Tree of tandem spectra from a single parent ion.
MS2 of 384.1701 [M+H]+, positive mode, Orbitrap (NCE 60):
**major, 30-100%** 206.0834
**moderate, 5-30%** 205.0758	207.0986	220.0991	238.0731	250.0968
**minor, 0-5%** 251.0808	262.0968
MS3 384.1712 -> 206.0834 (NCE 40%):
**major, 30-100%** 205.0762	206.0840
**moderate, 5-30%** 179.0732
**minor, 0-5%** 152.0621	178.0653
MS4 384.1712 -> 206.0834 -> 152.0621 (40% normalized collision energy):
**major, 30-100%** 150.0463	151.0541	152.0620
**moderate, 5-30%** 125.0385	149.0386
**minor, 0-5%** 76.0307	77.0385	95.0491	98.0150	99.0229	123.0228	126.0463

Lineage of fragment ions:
C24H22N3O2+ -(C10H12NO2)-> C14H10N2+ -(C2H2N2)-> C12H8+
Question: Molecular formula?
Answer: C24H21N3O2
Question: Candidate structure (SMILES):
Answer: O=C(NC(CO)Cc1ccccc1)c1cc(-c2ccncc2)nc2ccccc12
